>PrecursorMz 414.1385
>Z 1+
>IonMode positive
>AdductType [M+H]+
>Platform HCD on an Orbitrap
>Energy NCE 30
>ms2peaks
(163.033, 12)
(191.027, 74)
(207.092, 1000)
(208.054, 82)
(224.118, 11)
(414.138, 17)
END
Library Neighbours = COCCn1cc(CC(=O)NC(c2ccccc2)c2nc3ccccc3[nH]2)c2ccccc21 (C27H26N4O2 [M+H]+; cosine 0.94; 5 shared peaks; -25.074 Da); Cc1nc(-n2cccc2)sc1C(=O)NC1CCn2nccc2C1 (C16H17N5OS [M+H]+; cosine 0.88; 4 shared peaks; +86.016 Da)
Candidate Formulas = C15H21ClFN9S (-0.2 ppm), C23H19N5OS (+0.5 ppm), C17H26F3NO3S2 (+1.5 ppm), C22H24ClN3OS (-4.0 ppm), C12H27ClF2N3O6P (+4.4 ppm); 81 CHNOPSFCl formulas within 5 ppm
Formula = C23H19N5OS
Fragments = 208.054 C9H10N3OS+; 207.092 C14H11N2+; 191.027 C9H7N2OS+
Smiles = O=C(Cc1csc(-n2cccc2)n1)NC(c1ccccc1)c1nc2ccccc2[nH]1
